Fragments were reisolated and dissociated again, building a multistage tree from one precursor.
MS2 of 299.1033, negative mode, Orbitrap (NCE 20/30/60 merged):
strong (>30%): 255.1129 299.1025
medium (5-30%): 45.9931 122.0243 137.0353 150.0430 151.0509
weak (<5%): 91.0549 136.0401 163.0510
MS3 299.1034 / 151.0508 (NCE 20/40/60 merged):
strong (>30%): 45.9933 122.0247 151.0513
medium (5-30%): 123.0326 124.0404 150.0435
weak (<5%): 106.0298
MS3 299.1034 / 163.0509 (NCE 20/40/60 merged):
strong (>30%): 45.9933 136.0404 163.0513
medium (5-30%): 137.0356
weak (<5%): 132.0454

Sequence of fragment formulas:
C16H15N2O4-, minus C9H8O2 gives C7H7N2O2-
C16H15N2O4-, minus C8H8O2 gives C8H7N2O2-
ADDUCT	[M-H]-
FORMULA	C16H16N2O4
CLASS	Benzenoids > Benzene and substituted derivatives > Benzoic acids and derivatives
SMILES	O=C(O)c1cc([N+](=O)[O-])ccc1NCCCc1ccccc1
NAME	NPPB
